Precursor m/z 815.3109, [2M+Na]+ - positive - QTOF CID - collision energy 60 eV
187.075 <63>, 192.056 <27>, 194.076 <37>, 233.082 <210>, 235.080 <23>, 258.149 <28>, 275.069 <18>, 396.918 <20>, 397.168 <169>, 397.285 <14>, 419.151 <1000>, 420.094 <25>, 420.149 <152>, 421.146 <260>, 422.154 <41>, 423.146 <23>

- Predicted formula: C23H25ClN2O2
- Report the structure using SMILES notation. O=C(NCC1CCN(c2ccccc2Cl)C1)C1CC12CCOc1ccccc12
